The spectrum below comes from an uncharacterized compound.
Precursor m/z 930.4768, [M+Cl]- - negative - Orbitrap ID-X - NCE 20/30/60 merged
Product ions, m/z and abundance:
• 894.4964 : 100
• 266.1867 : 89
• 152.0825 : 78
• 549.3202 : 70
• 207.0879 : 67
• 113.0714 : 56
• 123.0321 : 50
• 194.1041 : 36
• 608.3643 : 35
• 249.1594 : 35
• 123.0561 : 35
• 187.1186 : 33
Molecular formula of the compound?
C47H65N11O7
Inferred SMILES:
CC(=O)NC(Cc1ccccc1)C(=O)NC1CCCNC(=O)C(CCCN=C(N)N)NC(=O)C(Cc2c[nH]c3ccccc23)NC(=O)C(CC2CCCCC2)NC(=O)C2CCCN2C1=O
Name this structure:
PMX-53
